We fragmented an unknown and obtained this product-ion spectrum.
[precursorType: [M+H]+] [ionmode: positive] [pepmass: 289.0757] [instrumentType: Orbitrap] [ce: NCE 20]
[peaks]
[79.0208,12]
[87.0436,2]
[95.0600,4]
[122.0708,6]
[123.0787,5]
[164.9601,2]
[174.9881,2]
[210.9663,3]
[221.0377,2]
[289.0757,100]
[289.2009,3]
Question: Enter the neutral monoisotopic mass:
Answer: 288.0681
Question: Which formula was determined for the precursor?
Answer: C13H13N4O2S+
Question: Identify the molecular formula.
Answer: C13H12N4O2S
Question: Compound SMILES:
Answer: N#Cc1ccc(S(=O)(=O)N2CCn3nccc3C2)cc1
